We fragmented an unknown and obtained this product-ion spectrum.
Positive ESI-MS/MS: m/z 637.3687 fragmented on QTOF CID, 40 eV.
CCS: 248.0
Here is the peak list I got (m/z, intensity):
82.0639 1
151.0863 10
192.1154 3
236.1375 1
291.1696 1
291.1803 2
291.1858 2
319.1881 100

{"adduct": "[2M+H]+", "neutral_mass": "318.1804", "precursor_ion": "C30H45N12O4+", "fragments": "319.1881 C15H23N6O2+; 151.0863 C8H11N2O+", "formula": "C15H22N6O2", "rdbe": "8", "groups": "amide, alcohol, pyrrolidine, pyrazole", "smiles": "CC(C)(C)c1cc(C(=O)N2CCC(O)(Cn3ccnn3)C2)[nH]n1"}
